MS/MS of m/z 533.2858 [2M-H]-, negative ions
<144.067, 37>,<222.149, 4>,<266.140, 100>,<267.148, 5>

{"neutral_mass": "267.1471", "formula": "C14H21NO4", "fragments": "266.140 C14H20NO4-, 222.149 C13H20NO2-, 144.067 C6H10NO3-", "smiles": "O=C(CC1=CCCCC1)NC1(C(=O)O)CCOCC1", "instrument": "Bruker timsTOF Pro 2", "collision_energy": "40 eV", "ccs": "227.2"}
